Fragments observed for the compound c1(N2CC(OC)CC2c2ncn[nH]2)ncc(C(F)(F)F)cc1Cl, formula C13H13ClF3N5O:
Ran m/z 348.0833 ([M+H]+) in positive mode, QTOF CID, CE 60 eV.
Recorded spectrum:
78.0346 53
120.0564 185
142.0529 46
159.9766 191
165.0271 125
179.9828 647 C6H2ClF3N+
184.0374 77
185.0433 186
186.0411 156
191.0421 132
201.0032 109
211.0484 117 C10H6F3N2+
212.0561 151
220.0144 126 C9H6ClF3N+
221.0096 999 C8H5ClF3N2+
247.0252 403 C10H7ClF3N2+
CCS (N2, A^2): 171.0
